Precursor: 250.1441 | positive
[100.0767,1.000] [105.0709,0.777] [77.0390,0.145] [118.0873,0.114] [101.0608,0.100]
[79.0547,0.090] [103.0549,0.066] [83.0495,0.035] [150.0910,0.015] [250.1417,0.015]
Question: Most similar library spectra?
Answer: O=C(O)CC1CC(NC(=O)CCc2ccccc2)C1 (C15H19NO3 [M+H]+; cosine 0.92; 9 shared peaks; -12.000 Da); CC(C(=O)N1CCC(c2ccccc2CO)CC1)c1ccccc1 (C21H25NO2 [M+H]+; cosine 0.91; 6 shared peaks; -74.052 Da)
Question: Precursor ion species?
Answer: [M+H]+
Question: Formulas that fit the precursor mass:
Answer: C14H19NO3 (+1.3 ppm), C7H19N7OS (-1.4 ppm), C12H21F2NS (+2.2 ppm), C7H16FN7O2 (+7.5 ppm), C12H16FN5 (-8.6 ppm); 8 CHNOPSFCl formulas within 10 ppm
Question: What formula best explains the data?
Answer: C14H19NO3
Question: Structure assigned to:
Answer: 4-[2-(3-methylphenyl)acetamido]pentanoic acid
Question: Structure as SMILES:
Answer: Cc1cccc(CC(=O)NC(C)CCC(=O)O)c1
Question: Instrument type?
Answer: Bruker timsTOF Pro 2
Question: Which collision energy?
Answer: 20/40/60 eV combined
Question: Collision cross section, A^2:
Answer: 154.9
